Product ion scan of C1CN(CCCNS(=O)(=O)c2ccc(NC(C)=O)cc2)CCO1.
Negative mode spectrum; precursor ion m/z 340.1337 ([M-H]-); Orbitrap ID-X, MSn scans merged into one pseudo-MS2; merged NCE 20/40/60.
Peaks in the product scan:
ProductMz:
41.9984, 78.0349, 92.0505, 94.0298, 106.0298, 122.0247, 133.0531, 134.0247, 134.0610, 149.0479, 149.0717, 340.1335
height:
12, 18, 66, 18, 14, 26, 31, 71, 64, 17, 6, 100
label:
CNO-, -, C6H6N-, -, -, -, C8H7NO-, -, C8H8NO-, -, -, C15H22N3O4S-
